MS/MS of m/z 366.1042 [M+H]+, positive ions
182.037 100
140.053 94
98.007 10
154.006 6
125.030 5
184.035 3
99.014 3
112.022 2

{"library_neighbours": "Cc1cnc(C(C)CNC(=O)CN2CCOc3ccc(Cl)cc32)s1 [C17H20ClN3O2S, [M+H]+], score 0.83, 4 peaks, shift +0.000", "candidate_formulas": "C17H20ClN3O2S (+1.2 ppm), C21H17FNO2P (-3.2 ppm), C14H15F4N3O4 (-8.1 ppm); 118 CHNOPSFCl formulas within 10 ppm", "formula": "C17H20ClN3O2S", "smiles": "CCC(C)(NC(=O)CN1CCOc2ccc(Cl)cc21)c1nccs1", "instrument": "Bruker timsTOF Pro 2", "collision_energy": "40 eV", "ccs": "178.3"}
